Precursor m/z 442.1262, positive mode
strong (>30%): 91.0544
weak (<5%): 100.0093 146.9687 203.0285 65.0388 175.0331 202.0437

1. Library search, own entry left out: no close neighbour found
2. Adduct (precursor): [M+H]+
3. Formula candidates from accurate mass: C22H23N3O3S2 (+1.9 ppm), C16H25F2N3O5S2 (-3.3 ppm), C24H24ClNO3S (+5.4 ppm), C20H25Cl2N3O4 (-7.5 ppm); 249 CHNOPSFCl formulas within 10 ppm
4. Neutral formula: C22H23N3O3S2
5. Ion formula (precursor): C22H24N3O3S2+
6. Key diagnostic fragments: 91.0544 = benzyl/tropylium
7. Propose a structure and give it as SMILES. O=C(c1ccc(S(=O)(=O)Nc2nccs2)cc1)N(Cc1ccccc1)CC1CCC1
8. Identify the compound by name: N-benzyl-N-(cyclobutylmethyl)-4-[(1,3-thiazol-2-yl)sulfamoyl]benzamide
9. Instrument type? Bruker timsTOF Pro 2
10. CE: 60 eV
11. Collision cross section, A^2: 213.2
